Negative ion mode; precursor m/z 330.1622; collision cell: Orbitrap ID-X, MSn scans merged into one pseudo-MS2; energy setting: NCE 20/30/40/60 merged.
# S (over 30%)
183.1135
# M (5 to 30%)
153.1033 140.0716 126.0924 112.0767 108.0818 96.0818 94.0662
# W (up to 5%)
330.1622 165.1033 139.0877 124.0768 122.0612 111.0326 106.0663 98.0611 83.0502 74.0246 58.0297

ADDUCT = [M-H]-
FORMULA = C15H23F2N3O3
SMILES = C1OCCC2(C(=O)NC)CN(C(=O)NC3CCC(F)(F)C3)CC12
